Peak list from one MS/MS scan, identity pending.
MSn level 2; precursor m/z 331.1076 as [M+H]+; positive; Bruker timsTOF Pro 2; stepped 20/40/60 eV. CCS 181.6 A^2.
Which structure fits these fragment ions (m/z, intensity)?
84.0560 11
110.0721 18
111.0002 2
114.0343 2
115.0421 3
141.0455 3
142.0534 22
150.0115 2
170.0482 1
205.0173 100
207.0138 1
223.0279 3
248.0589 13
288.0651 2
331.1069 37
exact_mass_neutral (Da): 330.0996. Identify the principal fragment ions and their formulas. 205.0173 C10H6ClN2O+; 142.0534 C9H6N2+; 110.0721 C5H8N3+. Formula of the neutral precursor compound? C15H15ClN6O. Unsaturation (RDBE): 11. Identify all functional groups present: amide, benzene ring, pyrazole, aryl chloride. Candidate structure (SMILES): CC(NC(=O)c1ccn(-c2ccccc2Cl)n1)c1nncn1C.
